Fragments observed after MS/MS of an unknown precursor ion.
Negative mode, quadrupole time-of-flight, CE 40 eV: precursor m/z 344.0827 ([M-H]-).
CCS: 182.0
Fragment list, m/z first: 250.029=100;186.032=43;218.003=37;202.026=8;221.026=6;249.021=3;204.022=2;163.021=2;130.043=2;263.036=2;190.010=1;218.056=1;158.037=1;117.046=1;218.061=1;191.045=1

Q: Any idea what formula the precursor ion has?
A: C15H14N5O3S-
Q: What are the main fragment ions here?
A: 250.029 C10H8N3O3S-, 218.003 C9H4N3O2S-, 202.026 C9H4N3O3-, 186.032 C9H4N3O2-
Q: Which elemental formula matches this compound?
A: C15H15N5O3S
Q: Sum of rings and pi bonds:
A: 11
Q: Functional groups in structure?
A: ester, methoxy, thioether, pyridine, pyrazole, pyrimidine
Q: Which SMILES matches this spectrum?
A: COC(=O)c1cc(C)nc2nc(SCCc3cn[nH]c3)[nH]c(=O)c12
